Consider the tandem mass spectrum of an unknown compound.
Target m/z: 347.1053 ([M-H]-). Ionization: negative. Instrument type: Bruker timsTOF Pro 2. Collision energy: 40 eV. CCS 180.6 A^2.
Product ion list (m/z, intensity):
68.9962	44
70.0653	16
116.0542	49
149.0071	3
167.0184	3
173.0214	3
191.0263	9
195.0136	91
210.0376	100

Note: [M-H]- assumed; M = 347.1053 + 1.0073 = 348.1126 Da.
Mass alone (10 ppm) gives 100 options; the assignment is C15H19F3N2O2S, error +1.8 ppm, RDBE 6.
Top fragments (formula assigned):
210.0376 C10H6F2NO2-, loss of C5H12FNS
195.0136 C9H3F2NO2-, loss of C6H15FNS
116.0542 C5H10NS-, loss of C10H8F3NO2
70.0653 C4H8N-, loss of C11H10F3NO2S
68.9962 CF3-, loss of C14H18N2O2S
Fragments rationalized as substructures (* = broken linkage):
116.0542 *N(C)C1CCSC1
68.9962 *C(F)(F)F
We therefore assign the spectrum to COc1ccc(C(NC(=O)N(C)C2CCSC2)C(F)(F)F)cc1, a compound of formula C15H19F3N2O2S.
